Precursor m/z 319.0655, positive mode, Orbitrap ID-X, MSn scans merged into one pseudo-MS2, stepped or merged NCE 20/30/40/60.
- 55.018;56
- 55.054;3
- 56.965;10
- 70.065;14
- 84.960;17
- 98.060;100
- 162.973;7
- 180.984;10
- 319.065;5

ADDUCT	[M+H]+
NEUTRAL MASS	318.0583
FORMULA	C13H13ClF2N2O3
SMILES	O=C1CCCC(C(=O)Nc2ccc(Cl)cc2OC(F)F)N1
